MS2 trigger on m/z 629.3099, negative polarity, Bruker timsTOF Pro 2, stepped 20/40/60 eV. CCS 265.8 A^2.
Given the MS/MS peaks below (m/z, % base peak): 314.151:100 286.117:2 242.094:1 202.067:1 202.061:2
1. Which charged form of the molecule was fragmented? [2M-H]-
2. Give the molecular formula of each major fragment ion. 314.151 C17H20N3O3-
3. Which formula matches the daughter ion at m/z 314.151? C17H20N3O3-
4. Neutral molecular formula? C17H21N3O3
5. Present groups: amide, benzene ring, imidazole
6. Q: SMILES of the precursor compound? c12ccc(C(=O)NC3CC(OCC)C34CCC4)cc1[nH]c(=O)[nH]2
